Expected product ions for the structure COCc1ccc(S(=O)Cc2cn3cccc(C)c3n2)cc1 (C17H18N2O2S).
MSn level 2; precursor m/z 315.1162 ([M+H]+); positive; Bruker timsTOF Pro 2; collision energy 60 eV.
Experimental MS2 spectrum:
92.050:4 93.058:11 104.050:3 118.066:6 119.063:8 131.061:13 145.077:73 146.084:100
Ion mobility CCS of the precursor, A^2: 169.7
